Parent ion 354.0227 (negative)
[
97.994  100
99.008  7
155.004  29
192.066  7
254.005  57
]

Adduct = [M-H]-
Neutral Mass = 355.0297
Candidate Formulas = C10H15Cl2F4N3S (0.0 ppm), C13H13N3O5S2 (+0.9 ppm), C10H14FN3O6S2 (-2.3 ppm), C11H5ClF3N9 (-2.5 ppm), C10H6FN7O7 (-3.7 ppm); 63 CHNOPSFCl formulas within 5 ppm
Formula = C13H13N3O5S2
Name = succinylsulfathiazole
Smiles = O=C(O)CCC(=O)Nc1ccc(S(=O)(=O)Nc2nccs2)cc1
Instrument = Orbitrap ID-X
Collision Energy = 30% (normalized)
